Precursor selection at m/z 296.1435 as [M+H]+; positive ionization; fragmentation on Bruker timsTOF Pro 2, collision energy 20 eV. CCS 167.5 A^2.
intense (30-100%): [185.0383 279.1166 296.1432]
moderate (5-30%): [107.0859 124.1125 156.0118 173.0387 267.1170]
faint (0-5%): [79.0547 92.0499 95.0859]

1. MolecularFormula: C14H21N3O2S
2. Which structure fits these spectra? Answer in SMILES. Cc1ccc(S(=O)(=O)N2CC3CCC2(CN)CC3)cn1
